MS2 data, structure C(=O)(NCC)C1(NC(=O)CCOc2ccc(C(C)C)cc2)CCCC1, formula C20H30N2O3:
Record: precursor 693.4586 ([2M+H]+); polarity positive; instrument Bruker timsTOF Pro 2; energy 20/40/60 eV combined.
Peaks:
strong (>30%): 274.181 [C17H24NO2+] 302.176 [C18H24NO3+] 347.233 [C20H31N2O3+]
medium (5-30%): 84.081 [C5H10N+] 149.060 [C9H9O2+]
weak (<5%): 157.135 [C8H17N2O+]
Collision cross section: 266.5
